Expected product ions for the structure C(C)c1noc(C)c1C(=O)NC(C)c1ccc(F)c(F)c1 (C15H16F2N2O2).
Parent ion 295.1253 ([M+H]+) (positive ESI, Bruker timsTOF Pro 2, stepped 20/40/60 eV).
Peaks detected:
# m/z, intensity (%)
141.0513, 100
295.1252, 88
101.0389, 49
155.0819, 26
96.0446, 21
138.0553, 21
121.0450, 21
91.0544, 11
115.0359, 10
75.0233, 9
110.0601, 8
95.0288, 4
111.0447, 4
129.0458, 3
139.0350, 2
68.0504, 2
